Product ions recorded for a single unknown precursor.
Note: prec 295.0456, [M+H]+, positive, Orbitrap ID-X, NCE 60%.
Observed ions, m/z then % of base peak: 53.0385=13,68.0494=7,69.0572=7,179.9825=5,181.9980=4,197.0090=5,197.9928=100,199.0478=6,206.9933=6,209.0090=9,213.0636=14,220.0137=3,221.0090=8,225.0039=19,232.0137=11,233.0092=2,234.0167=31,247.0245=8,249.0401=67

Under [M+H]+, neutral M equals 295.0456 - 1.0073 = 294.0383 Da.
30 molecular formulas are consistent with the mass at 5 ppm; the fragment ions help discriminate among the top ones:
C11H10ClF3N2O2 +0.1 ppm, 100%
C10H10F3N2O3P +0.7 ppm, 100%
C9H7ClN8O2 +0.9 ppm, 98%
C9H6F4N4O3 +2.5 ppm, 66%
C7H11FN6O2S2 +4.9 ppm, 67%
The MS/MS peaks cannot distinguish C11H10ClF3N2O2 from C10H10F3N2O3P. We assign C11H10ClF3N2O2 (+0.1 ppm error, RDBE 6).
How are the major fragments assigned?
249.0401 C10H9ClF3N2+, loss of formic acid (or H2O + CO) (CH2O2)
247.0245 C10H7ClF3N2+, loss of CH4O2
234.0167 C9H6ClF3N2+, loss of C2H5O2
232.0137 C10H6ClF3N+, loss of CH5NO2
225.0039 C7H5ClF3N2O+, loss of C4H6O
221.0090 C8H5ClF3N2+, loss of C3H6O2
213.0636 C10H8F3N2+, loss of CH3ClO2
209.0090 C7H5ClF3N2+, loss of C4H6O2
53.0385 C4H5+, loss of C7H6ClF3N2O2
Structural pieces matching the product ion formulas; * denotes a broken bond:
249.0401 *C1CCCN1c1ncc(C(F)(F)F)cc1Cl
247.0245 *C1CCCN1c1ncc(C(F)(F)F)cc1Cl
234.0167 *CCCN(*)c1ncc(C(F)(F)F)cc1Cl
221.0090 *CCN(*)c1ncc(C(F)(F)F)cc1Cl
With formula C11H10ClF3N2O2, the structure that explains the spectrum is O=C(O)C1CCCN1c1ncc(C(F)(F)F)cc1Cl.
